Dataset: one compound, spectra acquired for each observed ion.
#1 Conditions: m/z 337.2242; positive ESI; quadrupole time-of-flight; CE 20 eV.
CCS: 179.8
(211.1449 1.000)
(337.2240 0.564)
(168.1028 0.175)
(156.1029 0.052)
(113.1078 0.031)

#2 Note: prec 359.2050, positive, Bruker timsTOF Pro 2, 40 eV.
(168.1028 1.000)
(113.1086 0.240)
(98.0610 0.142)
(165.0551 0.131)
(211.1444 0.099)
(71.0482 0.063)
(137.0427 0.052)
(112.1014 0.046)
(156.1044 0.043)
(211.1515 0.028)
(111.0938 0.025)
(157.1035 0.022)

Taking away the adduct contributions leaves 336.2169 from 337.2242 as [M+H]+; 336.2158 from 359.2050 as [M+Na]+.
FORMULA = C17H28N4O3
FRAGMENTS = from the [M+H]+ precursor, 211.1449 C11H19N2O2+; 168.1028 C9H14NO2+; 156.1029 C8H14NO2+; 113.1078 C6H13N2+
SMILES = n1oc(C(C)(C)C)nc1CN1CCCN(C(=O)C2CCCO2)CC1
